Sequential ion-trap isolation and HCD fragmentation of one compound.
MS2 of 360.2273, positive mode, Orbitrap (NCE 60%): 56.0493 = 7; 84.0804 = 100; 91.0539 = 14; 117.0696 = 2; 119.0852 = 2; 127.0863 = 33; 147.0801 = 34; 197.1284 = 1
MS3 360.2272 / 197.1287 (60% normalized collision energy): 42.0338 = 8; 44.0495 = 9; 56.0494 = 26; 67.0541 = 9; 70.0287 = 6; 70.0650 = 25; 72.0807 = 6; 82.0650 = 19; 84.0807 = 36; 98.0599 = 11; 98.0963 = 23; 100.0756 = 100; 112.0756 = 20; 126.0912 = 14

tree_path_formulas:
C20H30N3O3+, minus C10H13NO gives C10H17N2O2+
Adduct	[M+H]+
Formula	C20H29N3O3
Smiles	COc1cccc2c1CCC2NC(=O)N1CCCC1CN1CCOCC1
